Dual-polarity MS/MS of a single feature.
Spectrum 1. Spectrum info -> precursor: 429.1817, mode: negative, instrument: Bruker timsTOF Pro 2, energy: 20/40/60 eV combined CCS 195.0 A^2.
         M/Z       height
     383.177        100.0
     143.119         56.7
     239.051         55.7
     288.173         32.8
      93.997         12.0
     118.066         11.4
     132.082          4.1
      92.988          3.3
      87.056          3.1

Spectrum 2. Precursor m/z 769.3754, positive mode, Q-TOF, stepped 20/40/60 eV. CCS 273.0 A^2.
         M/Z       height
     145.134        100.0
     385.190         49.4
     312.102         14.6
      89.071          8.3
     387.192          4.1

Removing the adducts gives 384.1835 from 429.1817 as [M+HCOO]-, 384.1841 from 769.3754 as [2M+H]+.
- Which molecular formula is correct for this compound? C17H28N4O4S
- Formula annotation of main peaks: from the [M+HCOO]- precursor, 383.177 C17H27N4O4S-, 288.173 C16H22N3O2-, 143.119 C7H15N2O-, 118.066 C8H8N-, 93.997 CH4NO2S-
- What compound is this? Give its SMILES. CNS(=O)(=O)Cc1ccc(CNC(=O)N(C)CC(=O)NC(C)(C)C)cc1
